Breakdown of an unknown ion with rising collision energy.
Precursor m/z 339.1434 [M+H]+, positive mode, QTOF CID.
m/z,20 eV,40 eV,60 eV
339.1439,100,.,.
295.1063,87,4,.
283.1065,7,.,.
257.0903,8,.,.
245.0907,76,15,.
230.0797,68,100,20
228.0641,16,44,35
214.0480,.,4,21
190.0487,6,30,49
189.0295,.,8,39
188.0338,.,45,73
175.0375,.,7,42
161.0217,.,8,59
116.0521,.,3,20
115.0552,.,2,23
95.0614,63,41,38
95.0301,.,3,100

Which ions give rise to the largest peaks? 245.0907 C11H12F3N2O+; 230.0797 C11H11F3NO+; 228.0641 C11H9F3NO+; 214.0480 C10H7F3NO+; 190.0487 C8H7F3NO+; 175.0375 C8H6F3O+; 161.0217 C7H4F3O+. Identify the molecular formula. C16H17F3N4O. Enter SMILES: FC(F)(F)Oc1cccc(N2CCC(NCc3cncnc3)C2)c1. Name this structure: N-[(pyrimidin-5-yl)methyl]-1-[3-(trifluoromethoxy)phenyl]pyrrolidin-3-amine.
